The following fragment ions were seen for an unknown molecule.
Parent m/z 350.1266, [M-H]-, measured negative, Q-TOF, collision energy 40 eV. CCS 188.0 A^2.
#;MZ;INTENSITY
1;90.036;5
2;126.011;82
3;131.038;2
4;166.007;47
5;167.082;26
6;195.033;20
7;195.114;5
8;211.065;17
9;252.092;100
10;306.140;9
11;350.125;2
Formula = C17H22ClN3O3
Smiles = O=C(CN1CCN(C(C(=O)O)C2CC2)CC1)Nc1ccccc1Cl
